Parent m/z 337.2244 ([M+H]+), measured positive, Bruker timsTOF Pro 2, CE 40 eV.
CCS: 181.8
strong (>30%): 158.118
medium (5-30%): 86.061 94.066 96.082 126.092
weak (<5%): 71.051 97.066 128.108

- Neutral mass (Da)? 336.2161
- Molecular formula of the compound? C17H28N4O3
- Annotation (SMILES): COCC1CC(OC)CN1CC(=O)Nc1ccnn1C1CCCC1
- What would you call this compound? N-(1-cyclopentyl-1H-pyrazol-5-yl)-2-[(2S,4R)-4-methoxy-2-(methoxymethyl)pyrrolidin-1-yl]acetamide
